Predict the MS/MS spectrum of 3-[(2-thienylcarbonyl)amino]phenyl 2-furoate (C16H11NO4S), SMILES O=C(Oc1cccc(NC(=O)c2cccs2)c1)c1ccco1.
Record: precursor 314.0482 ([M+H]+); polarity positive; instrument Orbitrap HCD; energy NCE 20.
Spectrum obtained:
85.010[174];95.013[999];110.990[281];169.052[22];202.032[32];230.045[292];314.048[865].
